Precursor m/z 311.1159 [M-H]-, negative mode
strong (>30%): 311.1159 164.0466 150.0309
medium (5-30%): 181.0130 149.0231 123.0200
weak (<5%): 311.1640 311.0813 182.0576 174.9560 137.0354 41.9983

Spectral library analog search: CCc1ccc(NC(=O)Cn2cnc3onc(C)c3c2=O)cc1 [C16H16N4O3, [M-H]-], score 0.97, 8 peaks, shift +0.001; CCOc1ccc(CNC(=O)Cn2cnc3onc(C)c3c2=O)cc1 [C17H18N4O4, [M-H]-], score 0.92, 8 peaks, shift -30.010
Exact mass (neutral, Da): 312.1222
What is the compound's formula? C16H16N4O3
Precursor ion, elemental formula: C16H15N4O3-
Fragment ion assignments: 164.0466 C7H6N3O2-, 150.0309 C6H4N3O2-, 149.0231 C6H3N3O2-
What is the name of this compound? N-(2,6-DIMETHYLPHENYL)-2-{3-METHYL-4-OXO-4H,5H-[1,2]OXAZOLO[5,4-D]PYRIMIDIN-5-YL}ACETAMIDE
Identify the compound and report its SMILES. Cc1cccc(C)c1NC(=O)Cn1cnc2onc(C)c2c1=O
MS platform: Orbitrap ID-X
Which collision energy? NCE 20
